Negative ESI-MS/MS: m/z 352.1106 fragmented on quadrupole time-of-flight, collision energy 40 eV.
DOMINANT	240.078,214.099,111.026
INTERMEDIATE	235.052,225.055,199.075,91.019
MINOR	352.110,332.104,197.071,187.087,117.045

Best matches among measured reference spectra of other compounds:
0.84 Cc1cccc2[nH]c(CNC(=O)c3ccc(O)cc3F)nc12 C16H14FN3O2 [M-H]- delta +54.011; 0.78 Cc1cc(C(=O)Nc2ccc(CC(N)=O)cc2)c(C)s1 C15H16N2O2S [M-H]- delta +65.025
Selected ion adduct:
[M-H]-
Candidate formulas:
C19H16FN3O3 (+0.9 ppm), C12H16FN9OS (-1.1 ppm), C12H22ClFN5O2P (-1.4 ppm), C19H16F5N (-6.8 ppm), C14H14F3N7O (-9.4 ppm); 82 CHNOPSFCl formulas within 10 ppm
Molecular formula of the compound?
C19H16FN3O3
Main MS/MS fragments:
240.078 C13H10N3O2-; 214.099 C12H12N3O-; 111.026 C6H4FO-
What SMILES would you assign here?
CCc1cc(=O)[nH]c(-c2cccc(NC(=O)c3ccc(O)cc3F)c2)n1
